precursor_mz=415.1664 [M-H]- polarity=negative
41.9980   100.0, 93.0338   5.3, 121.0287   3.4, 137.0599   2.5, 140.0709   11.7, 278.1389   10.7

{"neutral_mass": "416.1748", "formula": "C22H25FN2O5", "smiles": "COc1ccc(C(=O)NC2CCCC(OC(=O)Nc3ccc(F)cc3)C2)c(OC)c1", "instrument": "Orbitrap ID-X", "collision_energy": "NCE 60%"}
